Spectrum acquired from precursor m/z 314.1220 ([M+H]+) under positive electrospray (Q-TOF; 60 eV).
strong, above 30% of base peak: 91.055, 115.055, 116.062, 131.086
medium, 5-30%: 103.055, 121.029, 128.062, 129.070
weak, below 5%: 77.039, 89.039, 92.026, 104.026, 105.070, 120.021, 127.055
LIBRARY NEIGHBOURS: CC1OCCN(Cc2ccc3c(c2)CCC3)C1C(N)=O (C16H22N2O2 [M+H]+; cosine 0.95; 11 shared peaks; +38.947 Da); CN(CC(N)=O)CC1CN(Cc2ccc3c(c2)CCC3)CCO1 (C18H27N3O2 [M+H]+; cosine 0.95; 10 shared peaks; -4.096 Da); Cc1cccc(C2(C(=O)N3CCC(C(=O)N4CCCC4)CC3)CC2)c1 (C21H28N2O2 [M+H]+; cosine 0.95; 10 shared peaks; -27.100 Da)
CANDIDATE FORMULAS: C10H21ClFN5OS (+2.5 ppm), C18H19NO2S (+3.4 ppm), C10H23N3O4S2 (+5.5 ppm), C14H23Cl2F2N (-9.1 ppm); 38 CHNOPSFCl formulas within 10 ppm
FORMULA: C18H19NO2S
SMILES: CS(=O)c1ccc(C(=O)NCc2ccc3c(c2)CCC3)cc1
